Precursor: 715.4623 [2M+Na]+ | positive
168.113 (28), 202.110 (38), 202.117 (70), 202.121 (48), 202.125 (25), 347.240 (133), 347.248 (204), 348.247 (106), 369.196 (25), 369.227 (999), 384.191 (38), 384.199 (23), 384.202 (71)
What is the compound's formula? C19H30N4O2. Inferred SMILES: CC(C)(O)CN(Cc1ccccc1)C(=O)NCC1CN2CCN1CC2. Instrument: Bruker timsTOF Pro 2. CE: 20/40/60 eV combined. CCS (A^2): 271.9.
